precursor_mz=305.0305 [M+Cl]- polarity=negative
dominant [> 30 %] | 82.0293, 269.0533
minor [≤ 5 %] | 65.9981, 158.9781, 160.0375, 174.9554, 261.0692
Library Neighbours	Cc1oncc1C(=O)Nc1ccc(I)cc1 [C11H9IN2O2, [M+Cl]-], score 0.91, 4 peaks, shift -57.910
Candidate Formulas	C10H14N4OS2 (+0.7 ppm), C12H9F3N2O2 (-1.9 ppm), C9H16ClFN2O2S (+2.2 ppm); 17 CHNOPSFCl formulas within 5 ppm
Formula	C12H9F3N2O2
Precursor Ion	C12H9ClF3N2O2-
Fragments	269.0533 C12H8F3N2O2-; 82.0293 C4H4NO-
Class	Benzenoids > Benzene and substituted derivatives > Anilides
Smiles	Cc1oncc1C(=O)Nc1ccc(C(F)(F)F)cc1
Name	leflunomide
Instrument	Orbitrap ID-X
Collision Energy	NCE 20%
